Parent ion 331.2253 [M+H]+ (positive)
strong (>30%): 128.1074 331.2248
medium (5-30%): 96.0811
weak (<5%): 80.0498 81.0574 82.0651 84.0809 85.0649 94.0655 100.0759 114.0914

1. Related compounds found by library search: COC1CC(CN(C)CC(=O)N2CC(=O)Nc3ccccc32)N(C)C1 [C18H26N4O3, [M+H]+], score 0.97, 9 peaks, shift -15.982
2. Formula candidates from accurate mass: C14H27FN6O2 (+0.2 ppm), C16H31ClN4O (-1.9 ppm), C17H26N6O (+3.7 ppm), C19H35ClS (+9.8 ppm); 17 CHNOPSFCl formulas within 10 ppm
3. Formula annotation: C17H26N6O
4. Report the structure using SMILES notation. c1cncc(Cn2cc(CN(C)CC3CC(OC)CN3C)nn2)c1
5. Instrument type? Bruker timsTOF Pro 2
6. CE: 20/40/60 eV combined
7. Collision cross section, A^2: 178.1
